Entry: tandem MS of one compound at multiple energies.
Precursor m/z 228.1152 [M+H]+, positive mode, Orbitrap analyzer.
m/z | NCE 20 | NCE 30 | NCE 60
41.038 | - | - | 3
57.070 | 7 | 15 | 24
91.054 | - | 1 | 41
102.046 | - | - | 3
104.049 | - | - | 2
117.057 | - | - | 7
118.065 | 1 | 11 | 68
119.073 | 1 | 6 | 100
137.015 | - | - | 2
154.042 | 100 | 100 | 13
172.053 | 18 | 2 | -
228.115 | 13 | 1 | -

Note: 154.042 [C8H9ClN+] is the top peak at low CE, replaced by 119.073 [C8H9N+] once the energy is high.
- What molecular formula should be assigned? C12H18ClNO
- What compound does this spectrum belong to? 2-(tert-butylamino)-1-(2-chlorophenyl)ethanol
- Propose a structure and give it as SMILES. c1(C(O)CNC(C)(C)C)ccccc1Cl
